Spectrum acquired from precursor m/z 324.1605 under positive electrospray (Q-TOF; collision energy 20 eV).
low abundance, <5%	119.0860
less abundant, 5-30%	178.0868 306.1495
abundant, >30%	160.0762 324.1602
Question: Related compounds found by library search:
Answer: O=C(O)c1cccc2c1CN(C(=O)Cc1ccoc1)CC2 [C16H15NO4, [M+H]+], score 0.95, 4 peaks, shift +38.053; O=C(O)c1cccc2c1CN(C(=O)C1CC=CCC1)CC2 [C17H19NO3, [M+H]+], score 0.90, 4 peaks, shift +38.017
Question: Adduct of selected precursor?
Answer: [M+H]+
Question: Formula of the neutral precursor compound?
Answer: C20H21NO3
Question: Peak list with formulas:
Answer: 306.1495 C20H20NO2+, 178.0868 C10H12NO2+, 160.0762 C10H10NO+
Question: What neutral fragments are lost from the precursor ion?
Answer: H2O (water) to 306.1495
Question: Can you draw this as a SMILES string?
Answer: Cc1ccc(CC(=O)N2CCc3cccc(C(=O)O)c3C2)cc1C
